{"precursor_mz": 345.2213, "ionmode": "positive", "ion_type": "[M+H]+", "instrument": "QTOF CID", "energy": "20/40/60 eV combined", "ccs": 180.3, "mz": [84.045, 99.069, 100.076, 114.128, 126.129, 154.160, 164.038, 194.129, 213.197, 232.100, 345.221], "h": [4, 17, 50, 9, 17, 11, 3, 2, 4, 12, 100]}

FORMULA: C17H32N2O3S
SMILES: C1(C)CC(C)CN(CC(C)NC(=O)CS(=O)(=O)C2CCCC2)C1
